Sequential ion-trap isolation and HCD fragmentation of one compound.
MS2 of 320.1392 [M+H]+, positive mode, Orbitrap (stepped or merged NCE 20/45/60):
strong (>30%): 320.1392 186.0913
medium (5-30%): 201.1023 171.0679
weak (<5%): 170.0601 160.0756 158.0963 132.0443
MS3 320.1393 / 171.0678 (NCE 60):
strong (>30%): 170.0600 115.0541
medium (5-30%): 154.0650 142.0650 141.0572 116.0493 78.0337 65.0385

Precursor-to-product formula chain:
C19H18N3O2+, minus C8H9N2O gives C11H9NO+
{"formula": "C19H17N3O2", "smiles": "c1ccc2oc(C3CCCN(c4nc5ccccc5o4)C3)nc2c1"}
